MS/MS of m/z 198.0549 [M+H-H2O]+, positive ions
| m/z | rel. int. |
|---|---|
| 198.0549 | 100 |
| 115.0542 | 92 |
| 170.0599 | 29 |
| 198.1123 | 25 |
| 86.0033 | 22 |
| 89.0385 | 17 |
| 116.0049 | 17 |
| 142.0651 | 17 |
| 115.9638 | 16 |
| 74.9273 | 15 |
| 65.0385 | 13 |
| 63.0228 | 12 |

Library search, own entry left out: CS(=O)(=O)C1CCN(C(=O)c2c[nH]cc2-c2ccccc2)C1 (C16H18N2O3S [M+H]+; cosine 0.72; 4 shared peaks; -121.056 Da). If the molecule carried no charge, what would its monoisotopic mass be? 215.0582. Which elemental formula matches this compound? C12H9NO3. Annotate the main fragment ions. 170.0599 C11H8NO+; 142.0651 C10H8N+; 65.0385 C5H5+; 63.0228 C5H3+. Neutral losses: CO (carbon monoxide) to 170.0599. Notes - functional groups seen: carboxylic acid, benzene ring, pyridine. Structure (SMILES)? O=C(O)c1ccncc1Oc1ccccc1. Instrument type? Orbitrap ID-X, MSn scans merged into one pseudo-MS2. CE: merged NCE 20/40/45/60.
